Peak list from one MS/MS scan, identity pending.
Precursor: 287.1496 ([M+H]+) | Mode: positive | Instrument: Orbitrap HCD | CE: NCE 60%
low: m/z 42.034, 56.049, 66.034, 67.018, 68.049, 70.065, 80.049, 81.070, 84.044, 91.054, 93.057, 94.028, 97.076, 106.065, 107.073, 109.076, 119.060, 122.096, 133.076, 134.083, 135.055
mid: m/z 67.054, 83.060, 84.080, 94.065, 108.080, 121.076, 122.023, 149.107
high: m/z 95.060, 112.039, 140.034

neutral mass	286.1430
precursor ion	C15H19N4O2+
fragments	149.107 C9H13N2+; 122.023 C6H4NO2+; 121.076 C7H9N2+; 95.060 C5H7N2+; 94.065 C6H8N+; 84.080 C5H10N+; 83.060 C4H7N2+; 67.054 C5H7+
diagnostic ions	84.080 = tetrahydropyridinium (piperidine type)
formula	C15H18N4O2
rdbe	9
groups	amide, pyridine, piperidine, pyrazole
smiles	n1(C)nccc1C1CCCCN1C(=O)c1ccc[nH]c1=O
